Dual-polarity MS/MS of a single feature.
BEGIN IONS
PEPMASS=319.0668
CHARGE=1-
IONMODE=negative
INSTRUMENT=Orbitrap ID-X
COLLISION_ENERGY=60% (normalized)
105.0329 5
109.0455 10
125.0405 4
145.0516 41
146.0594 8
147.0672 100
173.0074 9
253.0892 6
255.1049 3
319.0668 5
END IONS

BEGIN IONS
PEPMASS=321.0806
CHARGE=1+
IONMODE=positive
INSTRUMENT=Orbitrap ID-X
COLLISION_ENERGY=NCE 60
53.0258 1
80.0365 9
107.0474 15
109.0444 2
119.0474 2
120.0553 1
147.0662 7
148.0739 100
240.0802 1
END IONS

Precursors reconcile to 320.0741 from 319.0668 as [M-H]-, 320.0733 from 321.0806 as [M+H]+.
{"formula": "C14H13FN4O2S", "fragments": "from the [M+H]+ precursor, 148.0739 C7H8N4+; 147.0662 C7H7N4+", "name": "4-FLUORO-3-METHYL-N-{2-METHYL-[1,2,4]TRIAZOLO[1,5-A]PYRIDIN-8-YL}BENZENE-1-SULFONAMIDE", "smiles": "Cc1nc2c(NS(=O)(=O)c3ccc(F)c(C)c3)cccn2n1"}
